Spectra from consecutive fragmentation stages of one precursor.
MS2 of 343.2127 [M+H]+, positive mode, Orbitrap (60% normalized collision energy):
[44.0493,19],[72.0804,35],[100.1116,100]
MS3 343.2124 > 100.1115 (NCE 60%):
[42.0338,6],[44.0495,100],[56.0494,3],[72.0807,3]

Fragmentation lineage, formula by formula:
C19H27N4O2+ -(C13H13N3O2)-> C6H14N+
- MolecularFormula: C19H26N4O2
- Proposed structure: C(=O)(OCC)c1c(C)nc2n(CCN(CC)CC)c3ccccc3n12
